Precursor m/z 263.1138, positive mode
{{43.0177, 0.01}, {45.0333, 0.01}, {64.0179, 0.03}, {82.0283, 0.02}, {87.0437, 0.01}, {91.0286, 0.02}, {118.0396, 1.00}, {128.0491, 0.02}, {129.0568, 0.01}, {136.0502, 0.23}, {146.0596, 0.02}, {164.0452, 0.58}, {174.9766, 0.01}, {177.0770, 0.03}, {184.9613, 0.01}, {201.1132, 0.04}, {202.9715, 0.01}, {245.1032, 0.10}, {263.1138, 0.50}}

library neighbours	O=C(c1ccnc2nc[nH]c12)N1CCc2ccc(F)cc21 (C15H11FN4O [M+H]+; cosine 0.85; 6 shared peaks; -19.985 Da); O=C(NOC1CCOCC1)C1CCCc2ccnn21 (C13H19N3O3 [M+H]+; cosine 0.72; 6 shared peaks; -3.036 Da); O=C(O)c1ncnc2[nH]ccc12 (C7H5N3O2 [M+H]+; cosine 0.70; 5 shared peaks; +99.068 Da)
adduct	[M+H]+
formula	C12H14N4O3
precursor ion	C12H15N4O3+
neutral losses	H2O (water) to 245.1032
smiles	CN(CCCC(=O)O)C(=O)c1ncnc2[nH]ccc12
instrument	Orbitrap ID-X
collision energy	stepped or merged NCE 15/20/30/60
